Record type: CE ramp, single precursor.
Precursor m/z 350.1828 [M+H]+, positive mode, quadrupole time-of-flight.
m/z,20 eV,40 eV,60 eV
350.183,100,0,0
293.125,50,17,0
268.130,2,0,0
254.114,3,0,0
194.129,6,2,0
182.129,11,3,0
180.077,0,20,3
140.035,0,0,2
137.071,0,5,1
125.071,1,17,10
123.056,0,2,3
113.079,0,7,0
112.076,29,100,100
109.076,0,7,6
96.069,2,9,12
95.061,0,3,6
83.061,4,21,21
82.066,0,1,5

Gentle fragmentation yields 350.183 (C16H24N5O4+) as the main ion, while stronger fragmentation makes 112.076 (C6H10NO+) the main ion.
Fragments: 293.125 C13H17N4O4+, 182.129 C9H16N3O+, 180.077 C8H10N3O2+, 125.071 C6H9N2O+, 112.076 C6H10NO+, 96.069 C5H8N2+, 83.061 C4H7N2+
Formula: C16H23N5O4
Smiles: COCc1cc(C(=O)NCC2OCCN(C)C2c2cncn2C)no1
